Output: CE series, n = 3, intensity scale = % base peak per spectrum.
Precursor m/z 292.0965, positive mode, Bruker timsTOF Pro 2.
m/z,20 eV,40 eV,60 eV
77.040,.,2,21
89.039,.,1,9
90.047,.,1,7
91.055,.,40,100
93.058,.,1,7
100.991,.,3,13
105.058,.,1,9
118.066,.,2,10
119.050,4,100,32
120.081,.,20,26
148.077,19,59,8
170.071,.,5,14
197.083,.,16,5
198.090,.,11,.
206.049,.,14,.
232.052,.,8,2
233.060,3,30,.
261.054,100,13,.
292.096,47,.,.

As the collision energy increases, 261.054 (C12H10ClN4O+) gives way to 91.055 (C7H7+) as the dominant ion.
Question: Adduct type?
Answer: [M+H]+
Question: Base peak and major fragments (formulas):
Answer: 261.054 C12H10ClN4O+, 233.060 C11H10ClN4+, 197.083 C11H9N4+, 148.077 C9H10NO+, 120.081 C8H10N+, 119.050 C8H7O+, 91.055 C7H7+, 77.040 C6H5+
Question: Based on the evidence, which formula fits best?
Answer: C13H14ClN5O
Question: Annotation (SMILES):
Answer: c1cc(CNc2ncnc(N)c2Cl)cc(C(=O)NC)c1
